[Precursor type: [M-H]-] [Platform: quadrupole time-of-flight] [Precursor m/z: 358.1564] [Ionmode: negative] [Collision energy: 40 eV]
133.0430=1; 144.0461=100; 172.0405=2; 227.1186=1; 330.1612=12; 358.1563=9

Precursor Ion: C22H20N3O2-
Formula: C22H21N3O2
Smiles: O=C(c1cc2ccccc2c(=O)[nH]1)N1CC2CCCCN2c2ccccc21
